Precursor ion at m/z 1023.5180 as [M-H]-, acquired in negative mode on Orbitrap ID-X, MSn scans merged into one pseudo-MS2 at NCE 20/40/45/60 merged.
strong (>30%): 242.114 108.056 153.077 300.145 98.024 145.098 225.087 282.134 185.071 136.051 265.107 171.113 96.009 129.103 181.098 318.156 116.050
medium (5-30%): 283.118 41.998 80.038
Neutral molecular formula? C50H68N14O10
Any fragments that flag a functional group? 41.998 = cyanate
What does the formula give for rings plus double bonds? 24
What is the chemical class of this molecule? Carboxylic acids and derivatives / Amino acids, peptides, and analogues
What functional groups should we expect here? carboxylic acid, amide, lactam, guanidine, benzene ring, indole, imidazole
Output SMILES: CCCCC(NC(C)=O)C(=O)NC1CC(=O)NCCCCC(C(=O)O)NC(=O)C(Cc2c[nH]c3ccccc23)NC(=O)C(CCCN=C(N)N)NC(=O)C(Cc2ccccc2)NC(=O)C(Cc2cnc[nH]2)NC1=O
Library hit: Bremelanotide
